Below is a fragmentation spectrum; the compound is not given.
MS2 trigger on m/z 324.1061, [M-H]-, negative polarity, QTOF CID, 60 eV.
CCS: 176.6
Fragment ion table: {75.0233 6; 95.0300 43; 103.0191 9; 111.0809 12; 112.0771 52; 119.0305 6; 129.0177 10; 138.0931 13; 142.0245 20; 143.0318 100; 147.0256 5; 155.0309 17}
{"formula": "C16H17F2NO4", "smiles": "O=C(O)C1(C(=O)NC2COc3c(F)cc(F)cc3C2)CCCC1"}
